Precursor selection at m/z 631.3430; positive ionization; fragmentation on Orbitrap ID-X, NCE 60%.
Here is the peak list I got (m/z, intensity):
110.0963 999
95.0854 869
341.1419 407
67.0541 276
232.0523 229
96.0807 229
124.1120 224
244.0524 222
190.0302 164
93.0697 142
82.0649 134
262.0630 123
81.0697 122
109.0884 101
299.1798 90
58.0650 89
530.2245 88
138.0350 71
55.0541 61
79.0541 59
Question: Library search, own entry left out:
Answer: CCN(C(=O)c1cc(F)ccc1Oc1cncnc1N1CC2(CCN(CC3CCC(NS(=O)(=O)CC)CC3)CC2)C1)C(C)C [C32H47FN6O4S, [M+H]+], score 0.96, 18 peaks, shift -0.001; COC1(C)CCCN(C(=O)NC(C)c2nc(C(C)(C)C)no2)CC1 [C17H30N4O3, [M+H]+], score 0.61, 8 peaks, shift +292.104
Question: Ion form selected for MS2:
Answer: [M+H]+
Question: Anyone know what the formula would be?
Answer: C32H47FN6O4S
Question: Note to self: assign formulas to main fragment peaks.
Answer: 341.1419 C18H18FN4O2+; 110.0963 C7H12N+; 95.0854 C7H11+
Question: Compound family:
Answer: Organooxygen compounds / Ethers
Question: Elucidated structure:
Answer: CC(C)N(C(=O)c1cc(F)ccc1Oc1cncnc1N1CC2(CCN(CC3CCC(NS(C)(=O)=O)CC3)CC2)C1)C(C)C
